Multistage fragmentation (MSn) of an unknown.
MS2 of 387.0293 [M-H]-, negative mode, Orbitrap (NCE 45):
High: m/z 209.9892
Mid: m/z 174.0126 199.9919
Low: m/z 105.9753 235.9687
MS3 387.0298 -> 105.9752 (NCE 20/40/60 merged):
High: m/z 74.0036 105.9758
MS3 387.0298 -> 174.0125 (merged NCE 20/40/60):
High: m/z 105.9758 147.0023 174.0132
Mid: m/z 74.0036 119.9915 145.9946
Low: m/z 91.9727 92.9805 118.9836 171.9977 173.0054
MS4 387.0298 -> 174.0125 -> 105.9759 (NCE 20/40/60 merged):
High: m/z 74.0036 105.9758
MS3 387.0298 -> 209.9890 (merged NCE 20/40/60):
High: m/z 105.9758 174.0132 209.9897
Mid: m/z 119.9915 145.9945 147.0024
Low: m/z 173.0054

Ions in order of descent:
C15H11ClF3N4OS- -(C7H6F3NO)-> C8H5ClN3S-
Question: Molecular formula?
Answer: C15H12ClF3N4OS
Question: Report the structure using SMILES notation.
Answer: O=C(Nc1cnc(-c2ccc(Cl)s2)nc1)N1CC2CC2(C(F)(F)F)C1
